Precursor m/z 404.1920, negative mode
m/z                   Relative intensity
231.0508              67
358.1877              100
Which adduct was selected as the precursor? [M+HCOO]-. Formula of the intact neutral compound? C16H24F3N5O. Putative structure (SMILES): CC1(C)CCCN(C(=O)NCCNc2nccc(C(F)(F)F)n2)CC1. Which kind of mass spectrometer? Bruker timsTOF Pro 2. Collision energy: 20 eV. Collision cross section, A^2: 193.4.
